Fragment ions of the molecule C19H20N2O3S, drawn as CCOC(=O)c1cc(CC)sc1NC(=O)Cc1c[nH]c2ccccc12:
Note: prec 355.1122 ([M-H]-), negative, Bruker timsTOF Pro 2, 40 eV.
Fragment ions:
> 30 %: [152.018 [C7H6NOS-]]
5–30 %: [118.030 / 125.007 [C6H5OS-] / 128.051 [C9H6N-] / 130.067 [C9H8N-] / 136.023 [C7H6NS-] / 136.995 / 171.048 [C8H11O2S-]]
≤ 5 %: [92.051 / 124.023 [C6H6NS-] / 135.986 / 156.046 [C10H6NO-] / 170.028 [C7H8NO2S-] / 283.090 [C16H15N2OS-] / 309.071 [C17H13N2O2S-]]
CCS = 182.4
